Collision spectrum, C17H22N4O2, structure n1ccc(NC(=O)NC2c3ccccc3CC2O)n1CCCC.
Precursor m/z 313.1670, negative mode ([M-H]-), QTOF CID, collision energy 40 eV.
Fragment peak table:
strong (>30%): 82.041 146.061
medium (5-30%): 128.050 130.042 138.103 144.045 174.055
weak (<5%): 116.051
CCS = 178.4
